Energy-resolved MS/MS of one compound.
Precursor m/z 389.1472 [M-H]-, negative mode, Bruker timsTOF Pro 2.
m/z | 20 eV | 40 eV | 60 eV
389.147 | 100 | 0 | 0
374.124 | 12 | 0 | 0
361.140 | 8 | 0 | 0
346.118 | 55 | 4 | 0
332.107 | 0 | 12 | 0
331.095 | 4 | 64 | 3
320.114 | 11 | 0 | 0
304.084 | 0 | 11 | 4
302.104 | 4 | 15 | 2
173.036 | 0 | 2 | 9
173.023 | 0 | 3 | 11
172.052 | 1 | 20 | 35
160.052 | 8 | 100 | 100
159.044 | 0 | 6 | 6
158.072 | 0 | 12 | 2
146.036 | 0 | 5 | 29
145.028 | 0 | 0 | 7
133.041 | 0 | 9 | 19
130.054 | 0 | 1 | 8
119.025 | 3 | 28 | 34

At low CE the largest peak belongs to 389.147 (C19H17N8O2-); by high CE, 160.052 (C8H6N3O-) is largest.
{"fragments": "374.124 C18H14N8O2-; 320.114 C17H14N5O2-; 304.084 C16H10N5O2-; 302.104 C17H12N5O-; 172.052 C9H6N3O-; 160.052 C8H6N3O-; 158.072 C9H8N3-", "formula": "C19H18N8O2", "smiles": "c1(-n2nnnc2C)cc(NC(=O)c2ccc(-n3cncn3)cc2C)ccc1OC"}
